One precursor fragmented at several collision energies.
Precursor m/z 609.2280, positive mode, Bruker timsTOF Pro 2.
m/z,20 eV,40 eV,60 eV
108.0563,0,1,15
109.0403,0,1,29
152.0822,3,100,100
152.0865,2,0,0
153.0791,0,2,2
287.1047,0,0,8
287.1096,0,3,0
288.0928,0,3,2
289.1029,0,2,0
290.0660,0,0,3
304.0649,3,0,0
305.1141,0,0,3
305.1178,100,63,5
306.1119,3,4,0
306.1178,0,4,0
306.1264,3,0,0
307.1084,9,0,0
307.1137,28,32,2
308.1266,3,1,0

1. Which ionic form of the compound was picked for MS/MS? [2M+H]+
2. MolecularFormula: C15H17ClN4O
3. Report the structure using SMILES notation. Cc1cc(C(=O)N2CCNC(c3cccc(Cl)c3)C2)[nH]n1
